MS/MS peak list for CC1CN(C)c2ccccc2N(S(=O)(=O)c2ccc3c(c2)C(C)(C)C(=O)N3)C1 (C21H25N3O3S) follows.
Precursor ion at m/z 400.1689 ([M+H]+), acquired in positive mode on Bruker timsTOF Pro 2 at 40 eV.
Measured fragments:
data = [(130.0652,0.03,"C9H8N+"),(133.0763,0.37,"C8H9N2+"),(134.0840,0.30,"C8H10N2+"),(144.0809,0.03,"C10H10N+"),(147.0917,0.03,"C9H11N2+"),(176.1313,1.00,"C11H16N2+")]
CCS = 195.1
